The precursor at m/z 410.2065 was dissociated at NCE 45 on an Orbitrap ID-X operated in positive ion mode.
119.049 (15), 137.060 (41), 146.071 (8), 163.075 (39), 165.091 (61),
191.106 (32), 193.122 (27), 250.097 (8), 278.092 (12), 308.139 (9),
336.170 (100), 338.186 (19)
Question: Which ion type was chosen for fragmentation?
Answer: [M+H]+
Question: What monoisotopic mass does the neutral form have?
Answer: 409.2002
Question: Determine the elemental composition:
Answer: C23H27N3O4
Question: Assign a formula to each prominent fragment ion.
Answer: 336.170 C20H22N3O2+, 191.106 C12H15O2+, 165.091 C10H13O2+, 163.075 C10H11O2+, 137.060 C8H9O2+
Question: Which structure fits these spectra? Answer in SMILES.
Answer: CCOC(=O)c1nc(NCCc2ccc(OCC)c(OCC)c2)c2ccccc2n1
Question: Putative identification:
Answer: ethyl 4-{[2-(3,4-diethoxyphenyl)ethyl]amino}quinazoline-2-carboxylate
